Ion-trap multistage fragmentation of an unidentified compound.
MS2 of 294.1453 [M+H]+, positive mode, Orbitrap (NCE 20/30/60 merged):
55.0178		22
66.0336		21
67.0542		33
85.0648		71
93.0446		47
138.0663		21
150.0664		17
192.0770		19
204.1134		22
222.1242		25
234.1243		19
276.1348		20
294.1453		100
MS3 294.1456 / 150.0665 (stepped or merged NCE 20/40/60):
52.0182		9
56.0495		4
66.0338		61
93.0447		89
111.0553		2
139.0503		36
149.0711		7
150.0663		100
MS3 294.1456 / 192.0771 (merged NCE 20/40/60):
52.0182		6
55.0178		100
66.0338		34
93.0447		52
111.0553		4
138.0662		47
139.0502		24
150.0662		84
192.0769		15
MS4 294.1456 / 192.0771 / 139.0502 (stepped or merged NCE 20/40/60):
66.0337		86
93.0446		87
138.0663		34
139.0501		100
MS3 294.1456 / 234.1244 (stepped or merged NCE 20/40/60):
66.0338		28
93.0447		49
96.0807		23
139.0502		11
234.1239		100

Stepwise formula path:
C14H20N3O4+, minus C7H12O3 gives C7H8N3O+
C14H20N3O4+, minus C5H10O2 gives C9H10N3O2+, minus C3H3N gives C6H7N2O2+
C14H20N3O4+, minus C2H4O2 gives C12H16N3O2+
What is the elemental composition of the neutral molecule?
C14H19N3O4
Report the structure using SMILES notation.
Cc1cc(C(=O)N(CCC(=O)O)CC2CCCO2)ncn1
